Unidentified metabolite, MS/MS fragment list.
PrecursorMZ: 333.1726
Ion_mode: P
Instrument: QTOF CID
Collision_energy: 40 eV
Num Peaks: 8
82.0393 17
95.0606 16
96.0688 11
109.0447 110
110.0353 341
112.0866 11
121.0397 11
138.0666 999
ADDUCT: [M+H]+
FORMULA: C17H21FN4O2
SMILES: CCn1cc(NC(=O)C(=O)NCC(C)(C)c2ccc(F)cc2)cn1
